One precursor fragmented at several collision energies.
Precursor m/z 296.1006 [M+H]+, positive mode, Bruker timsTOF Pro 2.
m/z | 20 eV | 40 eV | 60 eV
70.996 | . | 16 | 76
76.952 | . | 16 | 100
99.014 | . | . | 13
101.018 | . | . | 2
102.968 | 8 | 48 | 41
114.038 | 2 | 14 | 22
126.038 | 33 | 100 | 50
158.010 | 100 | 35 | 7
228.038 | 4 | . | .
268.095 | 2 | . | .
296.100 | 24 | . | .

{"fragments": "158.010 C6H8NS2+; 126.038 C6H8NS+; 114.038 C5H8NS+; 99.014 C4H5NS+", "formula": "C12H17N5S2", "smiles": "CCc1nc(CSc2nnnn2C2CCCC2)cs1", "name": "1-cyclopentyl-5-{[(2-ethyl-1,3-thiazol-4-yl)methyl]sulfanyl}-1H-1,2,3,4-tetrazole"}
